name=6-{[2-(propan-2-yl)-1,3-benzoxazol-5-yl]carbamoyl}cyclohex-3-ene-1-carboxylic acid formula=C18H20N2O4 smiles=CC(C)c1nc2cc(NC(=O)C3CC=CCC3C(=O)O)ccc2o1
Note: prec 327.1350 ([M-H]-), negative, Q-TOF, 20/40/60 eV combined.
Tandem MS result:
327.136  100%
283.147  70%
175.088  65%
151.040  43%
309.126  37%
132.033  27%
107.051  13%
281.130  8%
201.067  8%
133.031  8%
